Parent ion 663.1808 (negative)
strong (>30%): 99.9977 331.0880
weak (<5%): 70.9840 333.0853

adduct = [2M-H]-
formula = C15H16N4O3S
precursor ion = C30H31N8O6S2-
smiles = O=C(Nc1cnns1)NC(c1ccc2c(c1)OCCO2)C1CC1
instrument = Bruker timsTOF Pro 2
collision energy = 20/40/60 eV combined
ccs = 246.7
